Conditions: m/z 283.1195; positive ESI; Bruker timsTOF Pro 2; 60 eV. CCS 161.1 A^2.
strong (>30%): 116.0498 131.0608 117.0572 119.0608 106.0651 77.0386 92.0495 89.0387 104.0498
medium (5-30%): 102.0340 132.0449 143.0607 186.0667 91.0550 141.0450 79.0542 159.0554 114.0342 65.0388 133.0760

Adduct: [M+H]+
Neutral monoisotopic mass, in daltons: 282.1117
Which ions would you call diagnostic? 77.0386 = phenyl
Best-fit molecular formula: C15H14N4O2
functional_groups: amide, benzene ring, pyrazole
Elucidated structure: Cc1cc(CC(=O)Nc2ccnn2-c2ccccc2)no1
